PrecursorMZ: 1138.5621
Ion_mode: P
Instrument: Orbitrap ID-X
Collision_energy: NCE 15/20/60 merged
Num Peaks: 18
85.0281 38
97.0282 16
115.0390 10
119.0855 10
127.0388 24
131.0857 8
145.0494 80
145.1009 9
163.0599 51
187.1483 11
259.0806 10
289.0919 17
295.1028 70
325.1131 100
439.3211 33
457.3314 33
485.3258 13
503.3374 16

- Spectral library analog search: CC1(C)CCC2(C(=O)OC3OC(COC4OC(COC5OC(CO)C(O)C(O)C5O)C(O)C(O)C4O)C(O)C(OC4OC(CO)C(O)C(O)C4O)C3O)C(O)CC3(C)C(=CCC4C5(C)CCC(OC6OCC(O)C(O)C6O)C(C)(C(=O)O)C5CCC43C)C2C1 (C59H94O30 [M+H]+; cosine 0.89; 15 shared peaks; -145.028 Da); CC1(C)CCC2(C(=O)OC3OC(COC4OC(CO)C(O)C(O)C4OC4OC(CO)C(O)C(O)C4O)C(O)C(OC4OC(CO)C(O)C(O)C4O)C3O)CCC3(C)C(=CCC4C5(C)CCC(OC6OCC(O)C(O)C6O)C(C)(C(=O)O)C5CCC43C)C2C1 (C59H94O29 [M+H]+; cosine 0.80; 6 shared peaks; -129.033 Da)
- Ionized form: [M+NH4]+
- Top-ranked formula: C53H84O25
- Fragmentation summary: 163.0599 C6H11O5+, 145.0494 C6H9O4+, 85.0281 C4H5O2+
- Rings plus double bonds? 12
- What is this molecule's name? Saponarioside G
- Which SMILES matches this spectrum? CC1(C)CCC2(C(=O)OC3OC(COC4OC(CO)C(O)C(O)C4O)C(O)C(OC4OC(CO)C(O)C(O)C4O)C3O)C(O)CC3(C)C(=CCC4C5(C)CCC(OC6OCC(O)C(O)C6O)C(C)(C(=O)O)C5CCC43C)C2C1
- Source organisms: Saponaria officinalis
